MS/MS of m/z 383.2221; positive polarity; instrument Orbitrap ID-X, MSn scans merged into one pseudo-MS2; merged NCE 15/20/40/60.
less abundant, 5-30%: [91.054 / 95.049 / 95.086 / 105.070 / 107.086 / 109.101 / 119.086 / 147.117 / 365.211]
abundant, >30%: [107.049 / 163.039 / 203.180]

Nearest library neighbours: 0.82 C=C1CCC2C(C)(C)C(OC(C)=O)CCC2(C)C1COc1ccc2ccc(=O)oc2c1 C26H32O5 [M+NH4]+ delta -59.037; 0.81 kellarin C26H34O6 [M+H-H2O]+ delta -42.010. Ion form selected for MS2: [M+H]+. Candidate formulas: C24H30O4 (+1.1 ppm), C19H33F3O2S (-1.3 ppm), C17H27F5N4 (-2.0 ppm), C14H31FN6O3S (-3.7 ppm), C19H39ClOS2 (+4.5 ppm); 25 CHNOPSFCl formulas within 5 ppm. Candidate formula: C24H30O4. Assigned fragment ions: 365.211 C24H29O3+; 203.180 C15H23+; 163.039 C9H7O3+; 109.101 C8H13+; 91.054 C7H7+. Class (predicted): Phenylpropanoids and polyketides / Coumarins and derivatives. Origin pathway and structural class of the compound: Shikimates and Phenylpropanoids; Coumarins; Simple coumarins. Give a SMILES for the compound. C=C1CCC2C(C)(C)C(O)CCC2(C)C1COc1ccc2ccc(=O)oc2c1. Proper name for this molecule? Gummosin. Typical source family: Apiaceae.
